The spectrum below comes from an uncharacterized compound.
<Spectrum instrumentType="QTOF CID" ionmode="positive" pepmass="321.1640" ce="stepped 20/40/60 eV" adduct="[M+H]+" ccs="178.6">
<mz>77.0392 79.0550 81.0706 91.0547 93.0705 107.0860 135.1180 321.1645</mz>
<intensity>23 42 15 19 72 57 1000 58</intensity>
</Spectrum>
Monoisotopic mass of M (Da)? 320.1558
Parent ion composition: C17H25N2O2S+
Formula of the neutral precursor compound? C17H24N2O2S
Deduced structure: Cc1cc(NC(=O)C(C)SC23CC4CC(CC(C4)C2)C3)no1
